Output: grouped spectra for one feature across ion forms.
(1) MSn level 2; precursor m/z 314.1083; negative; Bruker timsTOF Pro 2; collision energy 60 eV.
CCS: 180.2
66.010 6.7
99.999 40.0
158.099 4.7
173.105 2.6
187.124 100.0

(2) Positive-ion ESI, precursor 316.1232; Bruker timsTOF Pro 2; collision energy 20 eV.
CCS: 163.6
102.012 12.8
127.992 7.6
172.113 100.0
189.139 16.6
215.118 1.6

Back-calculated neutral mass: 315.1156 from 314.1083 as [M-H]-, 315.1159 from 316.1232 as [M+H]+.
{"formula": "C15H17N5OS", "fragments": "from the [M-H]- precursor, 187.124 C12H15N2-; 99.999 C2H2N3S-", "smiles": "CCc1cccc2c(CCNC(=O)Nc3nncs3)c[nH]c12"}
